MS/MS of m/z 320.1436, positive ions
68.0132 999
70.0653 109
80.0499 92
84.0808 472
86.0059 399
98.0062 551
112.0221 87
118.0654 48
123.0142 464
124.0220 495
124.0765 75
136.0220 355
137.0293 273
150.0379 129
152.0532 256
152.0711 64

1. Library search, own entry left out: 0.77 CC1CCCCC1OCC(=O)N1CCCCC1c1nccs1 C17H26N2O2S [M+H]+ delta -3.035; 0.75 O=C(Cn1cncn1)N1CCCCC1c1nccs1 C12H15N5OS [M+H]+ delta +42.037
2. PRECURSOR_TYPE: [M+H]+
3. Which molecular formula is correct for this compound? C16H21N3O2S
4. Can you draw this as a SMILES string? CCC(C)c1cc(C(=O)N2CCCCC2c2nccs2)on1
5. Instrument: Bruker timsTOF Pro 2
6. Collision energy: 60 eV
7. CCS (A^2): 179.4
